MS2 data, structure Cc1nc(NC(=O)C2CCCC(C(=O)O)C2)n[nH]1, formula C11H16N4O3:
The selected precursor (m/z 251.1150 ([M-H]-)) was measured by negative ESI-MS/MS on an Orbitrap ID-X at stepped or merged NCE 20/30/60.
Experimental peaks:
97.0514 999
251.1144 652
153.0551 217
233.1037 180
207.1244 79
109.0654 49
107.0497 25
41.0141 22
